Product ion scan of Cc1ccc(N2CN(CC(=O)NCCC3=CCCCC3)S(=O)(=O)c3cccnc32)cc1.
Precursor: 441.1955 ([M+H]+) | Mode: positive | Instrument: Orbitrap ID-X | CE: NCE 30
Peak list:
above 30% of base peak at m/z 87.0549 [C3H7N2O+] / 109.1008 [C8H13+] / 247.0535 [C12H11N2O2S+] / 249.0690 [C12H13N2O2S+] / 441.1952 [C23H29N4O3S+].
5-30% at m/z 67.0539 [C5H7+] / 177.1383 [C11H17N2+] / 183.0916 [C12H11N2+] / 193.1333 [C11H17N2O+] / 195.1490 [C11H19N2O+] / 198.0786 [C12H10N2O+] / 199.0864 [C12H11N2O+] / 203.0637 [C11H11N2S+] / 214.0562 [C12H10N2S+] / 229.0430 [C12H9N2OS+] / 231.0586 [C12H11N2OS+] / 243.0584 [C13H11N2OS+] / 261.0692 [C13H13N2O2S+] / 288.0800 [C14H14N3O2S+] / 333.1012 [C15H17N4O3S+].
